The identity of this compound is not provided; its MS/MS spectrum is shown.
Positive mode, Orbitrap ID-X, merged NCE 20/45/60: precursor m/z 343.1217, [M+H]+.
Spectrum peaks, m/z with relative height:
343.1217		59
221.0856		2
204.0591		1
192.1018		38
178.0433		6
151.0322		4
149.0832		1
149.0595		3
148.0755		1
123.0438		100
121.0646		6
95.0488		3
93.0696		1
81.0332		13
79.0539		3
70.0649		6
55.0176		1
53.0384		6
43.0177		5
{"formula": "C17H18N4O2S", "smiles": "Cc1cc(C(=O)N2CCN(c3ncnc4ccsc34)CC2)c(C)o1", "name": "1-(2,5-dimethylfuran-3-carbonyl)-4-{thieno[3,2-d]pyrimidin-4-yl}piperazine"}
